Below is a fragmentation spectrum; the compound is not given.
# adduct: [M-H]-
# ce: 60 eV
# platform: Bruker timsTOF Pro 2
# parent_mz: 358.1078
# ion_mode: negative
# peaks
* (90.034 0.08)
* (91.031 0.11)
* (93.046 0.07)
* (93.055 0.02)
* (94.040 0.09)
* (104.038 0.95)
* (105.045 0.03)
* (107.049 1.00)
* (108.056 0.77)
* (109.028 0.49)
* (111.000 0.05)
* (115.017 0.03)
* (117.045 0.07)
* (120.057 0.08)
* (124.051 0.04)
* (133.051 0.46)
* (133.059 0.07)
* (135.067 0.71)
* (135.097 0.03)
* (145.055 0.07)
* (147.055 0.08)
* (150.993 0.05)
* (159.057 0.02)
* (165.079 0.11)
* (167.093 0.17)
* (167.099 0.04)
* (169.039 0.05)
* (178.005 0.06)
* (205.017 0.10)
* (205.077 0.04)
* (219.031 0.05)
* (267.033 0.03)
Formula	C17H18ClN5O2
Smiles	COC1CN(Cc2coc(-c3cccc(Cl)c3)n2)CC1c1c[nH]nn1
